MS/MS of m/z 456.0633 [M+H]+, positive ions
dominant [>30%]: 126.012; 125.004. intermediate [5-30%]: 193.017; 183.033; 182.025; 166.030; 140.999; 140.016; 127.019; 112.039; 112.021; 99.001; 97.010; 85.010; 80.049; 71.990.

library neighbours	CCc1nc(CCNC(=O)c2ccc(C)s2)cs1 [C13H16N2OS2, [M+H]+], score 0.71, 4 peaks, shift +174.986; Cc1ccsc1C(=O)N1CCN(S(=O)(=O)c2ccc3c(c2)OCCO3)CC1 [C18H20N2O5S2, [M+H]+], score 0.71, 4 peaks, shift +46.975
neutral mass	455.0569
formula	C16H17N5O7S2
fragments	140.999 C4H3N3OS+; 126.012 C4H4N3S+; 125.004 C4H3N3S+; 112.021 C5H6NS+; 97.010 C5H5S+
smiles	CON=C(C(=O)NC1C(=O)N2C(C(=O)O)=C(COC(C)=O)CSC12)c1csc(N)n1
name	cefotaxime
reported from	Melodinus khasianus, Melodinus cochinchinensis
instrument	Orbitrap ID-X
collision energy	NCE 60%
